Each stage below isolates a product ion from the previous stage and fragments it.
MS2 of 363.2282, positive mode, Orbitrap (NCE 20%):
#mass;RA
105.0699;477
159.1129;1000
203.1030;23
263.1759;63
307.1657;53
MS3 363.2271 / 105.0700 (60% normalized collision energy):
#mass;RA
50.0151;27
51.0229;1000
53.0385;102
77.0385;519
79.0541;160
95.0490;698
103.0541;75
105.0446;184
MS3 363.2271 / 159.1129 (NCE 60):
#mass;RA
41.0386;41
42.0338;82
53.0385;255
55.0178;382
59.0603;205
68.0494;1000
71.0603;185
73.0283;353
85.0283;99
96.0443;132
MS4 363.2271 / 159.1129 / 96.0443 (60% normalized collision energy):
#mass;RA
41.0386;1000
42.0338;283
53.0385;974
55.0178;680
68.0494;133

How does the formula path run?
C20H31N2O4+, minus C12H22N2O4 gives C8H9+
C20H31N2O4+, minus C13H16O2 gives C7H15N2O2+, minus C2H9NO gives C5H6NO+
Adduct	[M+H]+
Formula	C20H30N2O4
Smiles	CCOC(=O)C1CN(C(=O)OC(C)(C)C)CC1NC(C)c1ccccc1
Name	(3R,4S)-4-((R)-1-phenyl-ethylamino)-pyrrolidine-1,3-dicarboxylic acid 1-tert-butyl ester 3-ethyl ester
